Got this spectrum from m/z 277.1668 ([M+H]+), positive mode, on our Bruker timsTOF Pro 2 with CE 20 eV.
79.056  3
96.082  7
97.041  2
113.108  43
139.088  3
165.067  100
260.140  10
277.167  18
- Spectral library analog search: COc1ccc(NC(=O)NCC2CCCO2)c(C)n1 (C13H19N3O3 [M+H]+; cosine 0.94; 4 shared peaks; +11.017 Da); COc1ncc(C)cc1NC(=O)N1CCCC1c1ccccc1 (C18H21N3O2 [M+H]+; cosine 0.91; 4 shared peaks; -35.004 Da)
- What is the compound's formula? C14H20N4O2
- Assign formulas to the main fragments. 260.140 C14H18N3O2+, 165.067 C8H9N2O2+, 113.108 C6H13N2+, 96.082 C6H10N+
- Proposed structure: COCc1ccnc(NC(=O)N2CC3CCC3(N)C2)c1
